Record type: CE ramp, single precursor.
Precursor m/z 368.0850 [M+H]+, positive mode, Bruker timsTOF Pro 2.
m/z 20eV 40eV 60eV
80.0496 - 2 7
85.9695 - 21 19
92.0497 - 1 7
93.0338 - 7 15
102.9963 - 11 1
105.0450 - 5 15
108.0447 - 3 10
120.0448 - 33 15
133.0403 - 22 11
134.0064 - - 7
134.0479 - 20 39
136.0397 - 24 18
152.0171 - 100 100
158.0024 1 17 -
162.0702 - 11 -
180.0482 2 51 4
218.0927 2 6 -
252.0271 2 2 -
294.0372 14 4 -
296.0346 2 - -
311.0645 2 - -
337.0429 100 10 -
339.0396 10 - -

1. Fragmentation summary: 337.0429 C13H13N4O3S2+, 294.0372 C12H12N3O2S2+, 120.0448 C7H6NO+, 108.0447 C6H6NO+, 102.9963 C2H3N2OS+, 93.0338 C6H5O+, 85.9695 C2NOS+
2. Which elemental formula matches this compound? C14H17N5O3S2
3. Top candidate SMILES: CCOc1ccccc1Nc1nnc(SCC(=O)NC(=O)NC)s1
